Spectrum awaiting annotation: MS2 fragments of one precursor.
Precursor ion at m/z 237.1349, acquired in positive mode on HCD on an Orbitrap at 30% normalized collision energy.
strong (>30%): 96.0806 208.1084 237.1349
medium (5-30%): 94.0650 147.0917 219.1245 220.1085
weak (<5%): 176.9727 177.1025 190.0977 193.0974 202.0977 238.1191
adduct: [M+H]+
neutral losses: H3N (ammonia) to 220.1085; H2O (water) to 219.1245
formula: C11H16N4O2
groups: amide, secondary amine, piperidine, pyrazole
smiles: C1CNCCC12Cn1nc(C(N)=O)cc1CO2
